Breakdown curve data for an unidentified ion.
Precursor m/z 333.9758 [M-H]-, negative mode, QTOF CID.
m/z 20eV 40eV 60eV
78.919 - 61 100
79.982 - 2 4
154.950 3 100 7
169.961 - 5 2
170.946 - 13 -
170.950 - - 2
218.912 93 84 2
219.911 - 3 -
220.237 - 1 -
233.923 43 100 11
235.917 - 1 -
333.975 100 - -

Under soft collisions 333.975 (C11H13BrNO4S-) leads; under hard collisions 78.919 (Br-) leads.
FRAGMENTS: 233.923 C6H5BrNO2S-, 218.912 C6H4BrO2S-, 154.950 C6H4Br-, 78.919 Br-
FORMULA: C11H14BrNO4S
SMILES: CC(C)C(NS(=O)(=O)c1ccc(Br)cc1)C(=O)O
